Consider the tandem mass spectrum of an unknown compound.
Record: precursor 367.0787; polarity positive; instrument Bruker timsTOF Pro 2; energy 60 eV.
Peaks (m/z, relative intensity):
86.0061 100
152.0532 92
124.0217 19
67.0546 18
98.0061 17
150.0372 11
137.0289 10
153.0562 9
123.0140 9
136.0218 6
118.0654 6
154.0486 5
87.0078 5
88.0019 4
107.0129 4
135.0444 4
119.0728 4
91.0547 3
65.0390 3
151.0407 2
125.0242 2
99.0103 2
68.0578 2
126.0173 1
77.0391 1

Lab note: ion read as [M+H]+, so M = 367.0787 - 1.0073 = 366.0714 Da.
Mass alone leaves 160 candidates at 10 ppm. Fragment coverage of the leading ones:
C14H12F2N6O2S +1.0 ppm, 100%
C13H19FN2O5S2 -1.4 ppm, 100%
C16H18N2O4S2 +1.7 ppm, 100%
Tied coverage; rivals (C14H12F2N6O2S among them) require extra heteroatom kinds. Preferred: C16H18N2O4S2, +1.7 ppm, RDBE 9.
Explained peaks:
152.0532 C8H10NS+, loss of C8H9NO4S
150.0372 C8H8NS+, loss of C8H11NO4S
137.0289 C7H7NS+, loss of C9H12NO4S
136.0218 C7H6NS+, loss of C9H13NO4S
124.0217 C6H6NS+, loss of C10H13NO4S
123.0140 C6H5NS+, loss of C10H14NO4S
98.0061 C4H4NS+, loss of C12H15NO4S
86.0061 C3H4NS+, loss of C13H15NO4S
67.0546 C5H7+, loss of C11H12N2O4S2
So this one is N-[1-(1,3-thiazol-2-yl)cyclopentyl]-2,3-dihydro-1,4-benzodioxine-6-sulfonamide, C16H18N2O4S2, with SMILES c1cc(S(=O)(=O)NC2(c3nccs3)CCCC2)cc2c1OCCO2.
Alternative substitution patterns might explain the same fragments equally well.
